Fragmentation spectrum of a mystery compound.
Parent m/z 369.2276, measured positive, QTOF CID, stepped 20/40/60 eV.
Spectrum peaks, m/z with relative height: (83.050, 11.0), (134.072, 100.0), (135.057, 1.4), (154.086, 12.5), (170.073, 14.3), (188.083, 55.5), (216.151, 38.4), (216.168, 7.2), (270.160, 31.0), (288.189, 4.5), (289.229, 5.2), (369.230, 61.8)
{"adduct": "[M+Na]+", "formula": "C19H30N4O2", "smiles": "C(=O)(CC1CCCCO1)N1CCN(c2ccc(CN(C)C)cn2)CC1"}
